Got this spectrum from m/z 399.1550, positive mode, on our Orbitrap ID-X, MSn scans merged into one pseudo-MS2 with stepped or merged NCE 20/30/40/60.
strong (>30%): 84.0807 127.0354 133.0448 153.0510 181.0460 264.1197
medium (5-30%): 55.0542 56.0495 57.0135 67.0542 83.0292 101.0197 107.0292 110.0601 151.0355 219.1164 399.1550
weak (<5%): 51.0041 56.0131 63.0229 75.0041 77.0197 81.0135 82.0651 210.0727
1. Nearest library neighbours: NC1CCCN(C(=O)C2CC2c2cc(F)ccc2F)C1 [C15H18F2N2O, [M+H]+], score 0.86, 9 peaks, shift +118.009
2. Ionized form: [M+H]+
3. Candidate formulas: C19H24F2N2O3S (+0.4 ppm), C17H19ClN10 (-1.4 ppm), C14H27F5N2OS2 (-1.9 ppm), C14H24F6N2O2S (+3.7 ppm); 74 CHNOPSFCl formulas within 5 ppm
4. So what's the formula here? C19H24F2N2O3S
5. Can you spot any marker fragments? 84.0807 = tetrahydropyridinium (piperidine type)
6. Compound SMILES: O=C(C1CC1c1c(F)cccc1F)N1CCC(N2CCS(=O)(=O)CC2)CC1
